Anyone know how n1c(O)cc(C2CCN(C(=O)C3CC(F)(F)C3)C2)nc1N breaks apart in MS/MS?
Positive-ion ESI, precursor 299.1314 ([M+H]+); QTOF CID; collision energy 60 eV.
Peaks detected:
big peaks: 110.0610 / 152.0830
mid-size peaks: 71.0297 / 80.0500 / 91.0362 / 94.0659 / 108.0450 / 122.0608 / 150.0672
small peaks: 82.0656 / 92.0499 / 99.0245 / 120.0456 / 135.0565
CCS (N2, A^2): 160.8
